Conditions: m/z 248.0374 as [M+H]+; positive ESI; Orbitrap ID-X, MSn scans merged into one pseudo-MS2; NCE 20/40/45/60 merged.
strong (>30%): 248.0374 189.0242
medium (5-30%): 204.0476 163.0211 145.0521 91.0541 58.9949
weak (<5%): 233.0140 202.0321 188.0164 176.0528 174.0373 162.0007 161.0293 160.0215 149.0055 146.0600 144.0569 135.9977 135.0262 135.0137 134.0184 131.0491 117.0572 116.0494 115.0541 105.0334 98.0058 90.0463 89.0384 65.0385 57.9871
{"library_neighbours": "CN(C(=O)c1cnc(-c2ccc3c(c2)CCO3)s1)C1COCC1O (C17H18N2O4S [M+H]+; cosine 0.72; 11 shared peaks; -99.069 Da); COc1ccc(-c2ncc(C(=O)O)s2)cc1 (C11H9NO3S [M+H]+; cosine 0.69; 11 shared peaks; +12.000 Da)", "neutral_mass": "247.0303", "candidate_formulas": "C12H9NO3S (-0.8 ppm), C6H8F3NO6 (-1.0 ppm), C7H16Cl2NO2P (+2.2 ppm); 14 CHNOPSFCl formulas within 5 ppm", "formula": "C12H9NO3S", "groups": "carboxylic acid; benzene ring; thiazole", "smiles": "O=C(O)c1cnc(-c2ccc3c(c2)CCO3)s1"}
